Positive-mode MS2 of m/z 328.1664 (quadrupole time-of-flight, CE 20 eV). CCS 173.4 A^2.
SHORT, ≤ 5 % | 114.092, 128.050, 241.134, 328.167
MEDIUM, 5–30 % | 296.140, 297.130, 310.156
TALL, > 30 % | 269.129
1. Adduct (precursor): [M+H]+
2. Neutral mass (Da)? 327.1583
3. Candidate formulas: C13H24F3N3OS (-0.3 ppm), C18H21N3O3 (+2.5 ppm), C15H22F5NO (-9.3 ppm); 36 CHNOPSFCl formulas within 10 ppm
4. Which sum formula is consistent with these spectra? C18H21N3O3
5. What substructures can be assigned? amide, methoxy, benzene ring, pyridine, pyrrolidine
6. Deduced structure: CNC(=O)C1(COC)CCCN1C(=O)c1ccc2ccccc2n1
